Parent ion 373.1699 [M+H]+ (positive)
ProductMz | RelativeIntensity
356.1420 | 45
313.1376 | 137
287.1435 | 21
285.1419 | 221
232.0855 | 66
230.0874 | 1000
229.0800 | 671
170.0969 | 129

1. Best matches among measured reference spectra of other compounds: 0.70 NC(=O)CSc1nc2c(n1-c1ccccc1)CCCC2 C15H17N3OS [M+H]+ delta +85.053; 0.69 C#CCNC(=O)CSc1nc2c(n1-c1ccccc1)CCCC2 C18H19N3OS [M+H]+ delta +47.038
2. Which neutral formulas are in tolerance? C19H24N4O2S (+1.7 ppm), C12H24F3N6O2P (-6.5 ppm), C13H29ClN4O4S (+7.6 ppm); 84 CHNOPSFCl formulas within 10 ppm
3. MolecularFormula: C19H24N4O2S
4. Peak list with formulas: 285.1419 C17H21N2S+; 230.0874 C13H14N2S+; 229.0800 C13H13N2S+
5. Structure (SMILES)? CC(C)C(Sc1nc2c(n1-c1ccccc1)CCCC2)C(=O)NC(N)=O
6. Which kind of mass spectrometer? Bruker timsTOF Pro 2
7. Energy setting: 40 eV
8. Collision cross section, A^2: 189.8
